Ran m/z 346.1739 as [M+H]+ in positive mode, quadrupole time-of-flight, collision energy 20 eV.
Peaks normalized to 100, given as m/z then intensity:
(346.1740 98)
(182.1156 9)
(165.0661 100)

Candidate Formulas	C16H22F3N3O2 (+0.6 ppm), C11H28FN5O2S2 (-0.6 ppm), C14H19N9O2 (+1.3 ppm), C15H30Cl2FNO2 (+8.3 ppm), C12H27NO10 (+9.1 ppm); 46 CHNOPSFCl formulas within 10 ppm
Formula	C16H22F3N3O2
Fragments	182.1156 C8H15F3N+, 165.0661 C8H9N2O2+
Smiles	COc1ccc(NC(=O)N2CCC(C(F)(F)F)C(C)(C)C2)c(C)n1
